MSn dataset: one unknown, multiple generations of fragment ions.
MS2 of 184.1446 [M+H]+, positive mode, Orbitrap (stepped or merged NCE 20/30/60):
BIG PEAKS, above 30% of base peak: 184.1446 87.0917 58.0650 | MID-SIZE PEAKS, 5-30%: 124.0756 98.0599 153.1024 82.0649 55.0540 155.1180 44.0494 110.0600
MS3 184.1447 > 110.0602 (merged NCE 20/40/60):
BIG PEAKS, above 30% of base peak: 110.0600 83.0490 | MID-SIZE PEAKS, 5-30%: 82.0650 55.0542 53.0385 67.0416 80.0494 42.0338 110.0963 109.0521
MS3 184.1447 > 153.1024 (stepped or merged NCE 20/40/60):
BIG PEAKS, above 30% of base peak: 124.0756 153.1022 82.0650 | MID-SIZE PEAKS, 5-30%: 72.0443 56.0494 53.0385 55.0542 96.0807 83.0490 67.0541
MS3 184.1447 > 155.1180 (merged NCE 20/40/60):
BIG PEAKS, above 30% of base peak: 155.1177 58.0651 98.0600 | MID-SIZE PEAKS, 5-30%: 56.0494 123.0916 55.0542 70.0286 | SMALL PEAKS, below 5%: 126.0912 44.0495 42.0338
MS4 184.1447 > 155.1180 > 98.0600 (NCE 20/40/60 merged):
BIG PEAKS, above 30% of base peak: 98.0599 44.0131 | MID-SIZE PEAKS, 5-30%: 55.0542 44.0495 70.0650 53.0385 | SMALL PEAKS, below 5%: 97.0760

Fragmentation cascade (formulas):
C9H18N3O+ -(C3H10N2)-> C6H8NO+
C9H18N3O+ -(CH5N)-> C8H13N2O+
C9H18N3O+ -(CH3N)-> C8H15N2O+ -(C3H7N)-> C5H8NO+
Based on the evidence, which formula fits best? C9H17N3O
Tentative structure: CN1CCNC(=O)C12CCNCC2
